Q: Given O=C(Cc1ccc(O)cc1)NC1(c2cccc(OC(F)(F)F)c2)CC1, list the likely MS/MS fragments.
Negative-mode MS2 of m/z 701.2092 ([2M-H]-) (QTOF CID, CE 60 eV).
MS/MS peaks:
Mz 84.991 Int 14 CF3O-; Mz 84.997 Int 2; Mz 264.103 Int 5 C17H14NO2-; Mz 350.101 Int 100 C18H15F3NO3-
Collision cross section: 257.4
